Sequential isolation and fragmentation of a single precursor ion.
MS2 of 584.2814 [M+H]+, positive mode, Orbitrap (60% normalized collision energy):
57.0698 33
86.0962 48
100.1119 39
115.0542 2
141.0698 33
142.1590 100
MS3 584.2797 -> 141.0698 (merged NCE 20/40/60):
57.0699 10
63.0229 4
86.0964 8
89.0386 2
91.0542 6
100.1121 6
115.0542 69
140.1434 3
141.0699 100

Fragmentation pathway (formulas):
C33H44Cl2N3O2+ -(C22H35Cl2N3O2)-> C11H9+
{"formula": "C33H43Cl2N3O2", "smiles": "c1(COC(CN2CCN(C(=O)CN(CC(C)C)CC(C)C)CC2)c2ccc(Cl)cc2Cl)ccc2ccccc2c1"}
